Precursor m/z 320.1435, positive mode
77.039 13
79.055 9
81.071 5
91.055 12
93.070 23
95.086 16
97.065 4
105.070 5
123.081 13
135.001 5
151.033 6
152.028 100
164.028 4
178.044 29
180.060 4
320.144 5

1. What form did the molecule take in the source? [M+H]+
2. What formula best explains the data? C16H21N3O2S
3. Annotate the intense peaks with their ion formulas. 178.044 C8H8N3S+, 152.028 C6H6N3S+, 123.081 C8H11O+, 95.086 C7H11+, 93.070 C7H9+, 91.055 C7H7+, 79.055 C6H7+, 77.039 C6H5+
4. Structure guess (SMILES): CCOC1CC(Nc2ncnc3sccc23)C12CCOCC2
5. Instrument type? Bruker timsTOF Pro 2
6. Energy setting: 40 eV
7. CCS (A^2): 176.7
